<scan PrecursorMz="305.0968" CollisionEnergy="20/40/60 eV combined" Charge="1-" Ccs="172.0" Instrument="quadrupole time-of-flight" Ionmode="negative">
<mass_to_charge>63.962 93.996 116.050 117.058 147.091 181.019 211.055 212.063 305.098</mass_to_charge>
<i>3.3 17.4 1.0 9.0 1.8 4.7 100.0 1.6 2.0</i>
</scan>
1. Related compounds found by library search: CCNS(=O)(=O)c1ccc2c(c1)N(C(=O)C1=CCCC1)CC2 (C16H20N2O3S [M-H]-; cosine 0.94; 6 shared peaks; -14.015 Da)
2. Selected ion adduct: [M-H]-
3. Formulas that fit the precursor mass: C15H18N2O3S (+0.9 ppm), C23H14O (-1.3 ppm), C7H14F4N6O3 (-7.4 ppm); 51 CHNOPSFCl formulas within 10 ppm
4. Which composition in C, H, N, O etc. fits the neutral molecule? C15H18N2O3S
5. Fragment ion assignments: 211.055 C9H11N2O2S-, 181.019 C8H7NO2S-, 117.058 C8H7N-, 93.996 CH4NO2S-, 63.962 O2S-
6. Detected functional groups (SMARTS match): amide; sulfonamide; benzene ring
7. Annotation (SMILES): CNS(=O)(=O)c1ccc2c(c1)N(C(=O)C1=CCCC1)CC2
8. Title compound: 1-(cyclopent-1-ene-1-carbonyl)-N-methyl-2,3-dihydro-1H-indole-6-sulfonamide
